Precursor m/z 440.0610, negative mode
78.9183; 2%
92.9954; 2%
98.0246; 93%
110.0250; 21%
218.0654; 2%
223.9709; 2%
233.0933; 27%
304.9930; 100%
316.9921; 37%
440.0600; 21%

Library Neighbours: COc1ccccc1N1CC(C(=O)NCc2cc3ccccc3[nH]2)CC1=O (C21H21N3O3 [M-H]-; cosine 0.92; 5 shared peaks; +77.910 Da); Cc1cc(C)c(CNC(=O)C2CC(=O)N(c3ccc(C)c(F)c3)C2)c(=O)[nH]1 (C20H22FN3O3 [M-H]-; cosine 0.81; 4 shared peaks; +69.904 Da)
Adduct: [M-H]-
Formula: C21H20BrN3O3
Fragments: 316.9921 C14H10BrN2O2-; 304.9930 C13H10BrN2O2-; 233.0933 C12H13N2O3-; 110.0250 C5H4NO2-; 98.0246 C4H4NO2-
Rdbe: 13
Smiles: COc1ccc(N2CC(C(=O)NCc3cc4cc(Br)ccc4[nH]3)CC2=O)cc1
Instrument: Bruker timsTOF Pro 2
Collision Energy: 20/40/60 eV combined
Ccs: 211.7
